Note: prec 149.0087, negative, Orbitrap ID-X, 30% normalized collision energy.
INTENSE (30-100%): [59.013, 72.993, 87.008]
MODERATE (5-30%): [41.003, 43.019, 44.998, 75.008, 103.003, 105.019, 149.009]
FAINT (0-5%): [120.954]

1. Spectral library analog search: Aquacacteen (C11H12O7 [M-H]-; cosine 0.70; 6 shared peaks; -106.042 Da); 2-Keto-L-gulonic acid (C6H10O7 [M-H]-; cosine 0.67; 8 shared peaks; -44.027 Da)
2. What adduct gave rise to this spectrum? [M-H]-
3. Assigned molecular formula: C4H6O6
4. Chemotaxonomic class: Carbohydrates and carbohydrate conjugates
5. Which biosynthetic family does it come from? Fatty acids > Fatty Acids and Conjugates
6. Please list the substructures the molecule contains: carboxylic acid, alcohol
7. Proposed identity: Tartaric acid
8. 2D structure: OC(=O)C(O)C(O)C(=O)O
9. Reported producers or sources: Punica granatum, Vitis vinifera, among others
